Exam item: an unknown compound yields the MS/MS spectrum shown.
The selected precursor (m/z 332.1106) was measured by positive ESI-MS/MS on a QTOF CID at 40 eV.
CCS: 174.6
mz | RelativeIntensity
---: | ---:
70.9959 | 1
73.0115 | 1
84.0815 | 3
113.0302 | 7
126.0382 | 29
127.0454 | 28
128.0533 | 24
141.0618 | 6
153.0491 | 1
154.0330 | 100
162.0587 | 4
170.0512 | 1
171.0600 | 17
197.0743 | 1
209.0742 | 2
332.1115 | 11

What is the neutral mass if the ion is [M+H]+? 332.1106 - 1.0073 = 331.1033 Da.
Formula: C13H21N3O3S2, +2.7 ppm, RDBE 5 (one of 62 candidates at 10 ppm).
Observed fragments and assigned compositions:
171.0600 C7H11N2OS+, loss of C6H11NO2S
154.0330 C7H8NOS+, loss of C6H14N2O2S
128.0533 C6H10NS+, loss of C7H12N2O3S
127.0454 C6H9NS+, loss of C7H13N2O3S
126.0382 C6H8NS+, loss of C7H14N2O3S
Which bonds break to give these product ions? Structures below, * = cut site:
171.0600 *NC(=O)c1sc(CC)nc1C
154.0330 *C(=O)c1sc(CC)nc1C
128.0533 *c1sc(CC)nc1C
127.0454 *c1sc(CC)nc1C
The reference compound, CCc1nc(C)c(C(=O)NC2CCCN(S(C)(=O)=O)C2)s1, has the formula C13H21N3O3S2.
